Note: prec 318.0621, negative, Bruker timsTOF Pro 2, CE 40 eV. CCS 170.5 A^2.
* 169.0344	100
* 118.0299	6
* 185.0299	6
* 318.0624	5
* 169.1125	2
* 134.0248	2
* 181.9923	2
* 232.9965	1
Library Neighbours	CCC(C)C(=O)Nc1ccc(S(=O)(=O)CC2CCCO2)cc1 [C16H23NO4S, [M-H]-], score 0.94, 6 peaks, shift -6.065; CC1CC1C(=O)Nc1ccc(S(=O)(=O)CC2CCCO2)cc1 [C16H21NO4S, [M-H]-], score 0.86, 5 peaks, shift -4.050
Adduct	[M-H]-
Neutral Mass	319.0690
Candidate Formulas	C11H9F4N5O2 (+0.4 ppm), C13H15F2NO4S (+1.2 ppm), C10H20Cl2FN3OS (+1.8 ppm), C8H18FN3O5S2 (+6.8 ppm), C10H19F2NO4S2 (-9.3 ppm); 65 CHNOPSFCl formulas within 10 ppm
Formula	C13H15F2NO4S
Fragments	118.0299 C7H4NO-
Smiles	S(=O)(=O)(CC1CCCO1)c1ccc(NC(=O)C(F)F)cc1
